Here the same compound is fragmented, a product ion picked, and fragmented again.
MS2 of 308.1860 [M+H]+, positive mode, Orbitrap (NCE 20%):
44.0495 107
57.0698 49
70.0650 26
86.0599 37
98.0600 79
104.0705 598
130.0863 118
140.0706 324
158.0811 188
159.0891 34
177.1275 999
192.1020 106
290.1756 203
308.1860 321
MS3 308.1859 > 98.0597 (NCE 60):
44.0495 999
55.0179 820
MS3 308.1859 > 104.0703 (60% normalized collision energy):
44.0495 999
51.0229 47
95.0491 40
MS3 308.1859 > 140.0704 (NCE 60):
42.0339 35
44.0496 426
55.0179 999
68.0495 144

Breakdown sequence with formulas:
C17H26NO4+ -(C12H18O3)-> C5H8NO+
C17H26NO4+ -(C13H16O2)-> C4H10NO2+
C17H26NO4+ -(C10H16O2)-> C7H10NO2+
Formula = C17H25NO4
Smiles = CC(Oc1cccc(C(C)(C)C)c1)C(=O)N(C)CCC(=O)O
